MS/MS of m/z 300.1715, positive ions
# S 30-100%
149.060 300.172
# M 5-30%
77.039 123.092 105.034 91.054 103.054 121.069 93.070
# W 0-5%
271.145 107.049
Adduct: [M+H]+
Formula: C17H21N3O2
Fragments: 149.060 C9H9O2+, 123.092 C7H11N2+, 105.034 C7H5O+, 91.054 C7H7+, 77.039 C6H5+
Diagnostic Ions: 91.054 = benzyl/tropylium; 77.039 = phenyl
Rdbe: 9
Smiles: c12nccn1CCCC2CNCc1cccc2c1OCCO2
Instrument: Bruker timsTOF Pro 2
Collision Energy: stepped 20/40/60 eV
Ccs: 170.4
